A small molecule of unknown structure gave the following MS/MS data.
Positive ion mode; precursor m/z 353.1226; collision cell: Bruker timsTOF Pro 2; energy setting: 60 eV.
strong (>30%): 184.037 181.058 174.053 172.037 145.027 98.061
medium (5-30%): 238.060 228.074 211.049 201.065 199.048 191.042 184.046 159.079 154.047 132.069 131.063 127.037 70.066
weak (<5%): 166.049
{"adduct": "[M+H]+", "formula": "C16H15F3N4O2", "smiles": "O=C1CCCC(C(=O)Nc2cnn(-c3ccc(C(F)(F)F)cc3)c2)N1"}
